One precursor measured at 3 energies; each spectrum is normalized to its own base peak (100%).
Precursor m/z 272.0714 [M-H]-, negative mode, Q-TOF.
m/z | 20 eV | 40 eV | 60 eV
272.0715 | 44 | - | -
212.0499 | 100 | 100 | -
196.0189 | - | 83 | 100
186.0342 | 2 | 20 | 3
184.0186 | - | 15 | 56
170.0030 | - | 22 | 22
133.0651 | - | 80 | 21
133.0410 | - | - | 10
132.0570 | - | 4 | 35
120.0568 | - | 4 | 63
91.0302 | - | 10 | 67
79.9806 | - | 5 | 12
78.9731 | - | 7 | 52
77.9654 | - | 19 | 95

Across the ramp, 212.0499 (C8H10N3O2S-) is the base peak at the low end and 196.0189 (C7H6N3O2S-) at the high end.
- Product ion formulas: 212.0499 C8H10N3O2S-, 196.0189 C7H6N3O2S-, 186.0342 C6H8N3O2S-, 184.0186 C6H6N3O2S-, 170.0030 C5H4N3O2S-, 79.9806 H2NO2S-, 78.9731 HNO2S-, 77.9654 NO2S-
- Which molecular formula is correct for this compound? C10H15N3O4S
- Identify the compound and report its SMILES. CN(c1ccc(S(N)(=O)=O)cn1)C1COCC1O
